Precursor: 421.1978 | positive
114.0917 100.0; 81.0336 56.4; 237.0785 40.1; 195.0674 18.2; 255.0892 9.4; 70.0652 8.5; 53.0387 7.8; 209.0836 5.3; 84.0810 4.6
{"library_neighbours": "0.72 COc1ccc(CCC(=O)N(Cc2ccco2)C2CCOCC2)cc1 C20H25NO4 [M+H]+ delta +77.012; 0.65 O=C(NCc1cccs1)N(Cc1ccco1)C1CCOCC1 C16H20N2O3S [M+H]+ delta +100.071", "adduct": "[M+H]+", "candidate_formulas": "C22H24N6O3 (-1.1 ppm), C17H33ClF3N2O2P (-3.6 ppm), C14H31ClF2N6O2S (+4.6 ppm); 76 CHNOPSFCl formulas within 5 ppm", "formula": "C22H24N6O3", "smiles": "Nc1c(C(=O)NCc2ccco2)c2nc3ccccc3nc2n1CCN1CCOCC1", "instrument": "Orbitrap ID-X", "collision_energy": "60% (normalized)"}
